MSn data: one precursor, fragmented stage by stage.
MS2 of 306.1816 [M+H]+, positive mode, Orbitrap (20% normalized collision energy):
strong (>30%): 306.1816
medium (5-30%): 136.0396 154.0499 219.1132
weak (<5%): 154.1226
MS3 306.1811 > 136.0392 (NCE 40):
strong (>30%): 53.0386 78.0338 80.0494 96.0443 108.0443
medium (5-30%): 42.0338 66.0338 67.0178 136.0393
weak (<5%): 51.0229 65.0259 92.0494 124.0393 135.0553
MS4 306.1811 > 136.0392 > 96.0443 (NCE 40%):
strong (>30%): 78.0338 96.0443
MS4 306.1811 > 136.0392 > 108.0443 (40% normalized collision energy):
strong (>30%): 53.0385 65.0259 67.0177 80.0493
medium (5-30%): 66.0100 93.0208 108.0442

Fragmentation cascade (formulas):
C16H24N3O3+ -(C9H18N2O)-> C7H6NO2+ -(C2O)-> C5H6NO+
C16H24N3O3+ -(C9H18N2O)-> C7H6NO2+ -(CO)-> C6H6NO+
1. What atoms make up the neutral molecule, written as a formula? C16H23N3O3
2. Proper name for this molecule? 1-methyl-N-{[1-(morpholin-4-yl)cyclobutyl]methyl}-2-oxo-1,2-dihydropyridine-3-carboxamide
3. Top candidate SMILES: Cn1cccc(C(=O)NCC2(N3CCOCC3)CCC2)c1=O
